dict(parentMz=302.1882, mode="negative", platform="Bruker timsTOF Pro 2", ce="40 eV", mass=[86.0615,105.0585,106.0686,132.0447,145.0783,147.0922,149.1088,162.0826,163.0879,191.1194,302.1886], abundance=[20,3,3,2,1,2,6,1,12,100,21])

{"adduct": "[M-H]-", "formula": "C17H25N3O2", "groups": "amide; secondary amine; benzene ring; piperidine", "smiles": "CCN(Cc1cccc(NC(=O)C2CCCCN2)c1)C(C)=O"}
